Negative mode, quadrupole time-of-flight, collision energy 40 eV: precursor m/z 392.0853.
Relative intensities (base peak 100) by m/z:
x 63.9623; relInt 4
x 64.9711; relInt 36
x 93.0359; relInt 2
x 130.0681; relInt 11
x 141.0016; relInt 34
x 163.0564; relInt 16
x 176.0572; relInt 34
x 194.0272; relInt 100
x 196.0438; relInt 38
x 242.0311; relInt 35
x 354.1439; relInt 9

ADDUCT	[M-H]-
FORMULA	C16H19N5O3S2
RDBE	10
GROUPS	sulfonamide; thioether; benzene ring; pyrazole
SMILES	CSCCC(NS(=O)(=O)c1ccccc1)c1nc(-c2ccn(C)n2)no1
